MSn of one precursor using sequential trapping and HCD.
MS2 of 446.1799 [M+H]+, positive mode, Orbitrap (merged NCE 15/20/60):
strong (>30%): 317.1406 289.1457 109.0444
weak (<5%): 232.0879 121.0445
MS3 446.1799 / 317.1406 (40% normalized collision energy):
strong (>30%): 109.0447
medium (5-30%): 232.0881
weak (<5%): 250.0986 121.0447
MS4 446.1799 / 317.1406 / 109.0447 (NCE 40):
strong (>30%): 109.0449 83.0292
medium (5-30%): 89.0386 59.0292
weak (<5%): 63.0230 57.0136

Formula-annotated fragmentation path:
C22H23F3N5O2+, minus C6H5F2N gives C16H18FN4O2+, minus C9H12N4O2 gives C7H6F+
formula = C22H22F3N5O2
smiles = CCc1c(C(=O)N(CC)CC(=O)Nc2c(F)cccc2F)nnn1Cc1ccc(F)cc1
